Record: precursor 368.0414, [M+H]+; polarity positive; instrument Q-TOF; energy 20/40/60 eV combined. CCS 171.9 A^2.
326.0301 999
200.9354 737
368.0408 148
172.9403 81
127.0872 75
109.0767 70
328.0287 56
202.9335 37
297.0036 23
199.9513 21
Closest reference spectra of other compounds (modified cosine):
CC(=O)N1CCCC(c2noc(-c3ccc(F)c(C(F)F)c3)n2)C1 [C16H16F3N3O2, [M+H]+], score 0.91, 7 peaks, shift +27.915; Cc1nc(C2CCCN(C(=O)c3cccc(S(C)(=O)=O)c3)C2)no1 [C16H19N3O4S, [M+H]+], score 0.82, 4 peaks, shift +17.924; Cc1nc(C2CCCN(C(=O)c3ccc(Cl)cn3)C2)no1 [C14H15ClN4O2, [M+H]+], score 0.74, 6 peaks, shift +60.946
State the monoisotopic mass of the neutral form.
367.0332
Elemental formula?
C15H15BrFN3O2
What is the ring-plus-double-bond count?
9
Identify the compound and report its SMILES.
CC(=O)N1CCCC(c2noc(-c3ccc(Br)cc3F)n2)C1
